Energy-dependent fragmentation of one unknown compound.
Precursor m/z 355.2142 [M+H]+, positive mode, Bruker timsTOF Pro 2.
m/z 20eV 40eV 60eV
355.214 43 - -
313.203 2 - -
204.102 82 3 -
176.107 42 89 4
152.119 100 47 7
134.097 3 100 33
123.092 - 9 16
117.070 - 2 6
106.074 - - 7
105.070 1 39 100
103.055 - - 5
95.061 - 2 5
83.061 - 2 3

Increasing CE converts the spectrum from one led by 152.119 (C8H14N3+) to one led by 105.070 (C8H9+).
1. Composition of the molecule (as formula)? C20H26N4O2
2. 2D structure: CC(=O)N(CCc1ccccc1)CC(=O)N1CCC(c2nccn2C)C1
